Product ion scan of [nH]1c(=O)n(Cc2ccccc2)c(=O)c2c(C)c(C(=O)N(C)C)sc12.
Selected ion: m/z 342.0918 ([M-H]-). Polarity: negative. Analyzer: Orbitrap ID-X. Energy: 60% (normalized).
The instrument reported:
s (> 30 %) at m/z 207.0465 163.9805 [C7H2NO2S-] 135.9856 209.0384 174.0667 161.9886 [C7H2N2OS-] 76.0187 70.9955 117.0453 269.0385 [C14H9N2O2S-] 136.9934.
m (5–30 %) at m/z 65.0139.
